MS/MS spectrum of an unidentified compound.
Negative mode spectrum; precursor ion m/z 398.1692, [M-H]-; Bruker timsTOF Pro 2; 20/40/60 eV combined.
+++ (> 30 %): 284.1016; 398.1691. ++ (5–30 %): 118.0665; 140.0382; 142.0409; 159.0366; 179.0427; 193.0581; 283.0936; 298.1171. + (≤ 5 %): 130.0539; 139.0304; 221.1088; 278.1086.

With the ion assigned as [M-H]-, the free molecule has mass 398.1692 + 1.0073 = 399.1765.
Elemental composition C22H23F2N3O2 (+1.6 ppm, RDBE 12), picked from 93 formulas within 10 ppm.
Formulas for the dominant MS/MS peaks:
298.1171 C17H14F2N3-, loss of C5H8O2
284.1016 C16H12F2N3-, loss of C6H10O2
193.0581 C10H7F2N2-, loss of C12H15NO2
179.0427 C9H5F2N2-, loss of C13H17NO2
159.0366 C9H4FN2-, loss of C13H18FNO2
140.0382 C9H4N2-, loss of C13H18F2NO2
139.0304 C9H3N2-, loss of C13H19F2NO2
130.0539 C8H6N2-, loss of C14H16F2NO2
118.0665 C8H8N-, loss of C14H14F2N2O2
Substructures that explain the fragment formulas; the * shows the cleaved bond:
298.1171 *CN(Cc1ccccc1)c1nc(C(F)F)nc2ccccc12
284.1016 *N(Cc1ccccc1)c1nc(C(F)F)nc2ccccc12
179.0427 *c1nc(C(F)F)nc2ccccc12
130.0539 *c1nc(*)c2ccccc2n1
Spectrum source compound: OC1(CN(Cc2ccccc2)c2nc(C(F)F)nc3ccccc23)CCOCC1, C22H23F2N3O2.
